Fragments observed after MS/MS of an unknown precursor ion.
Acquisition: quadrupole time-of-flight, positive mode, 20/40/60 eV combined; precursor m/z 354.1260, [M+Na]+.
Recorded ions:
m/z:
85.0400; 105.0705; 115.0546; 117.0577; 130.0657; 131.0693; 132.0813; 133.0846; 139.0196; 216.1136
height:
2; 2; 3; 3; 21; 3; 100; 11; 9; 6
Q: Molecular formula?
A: C14H22FN3O3S
Q: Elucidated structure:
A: CN(C)C(CNS(=O)(=O)N1CCOCC1)c1cccc(F)c1
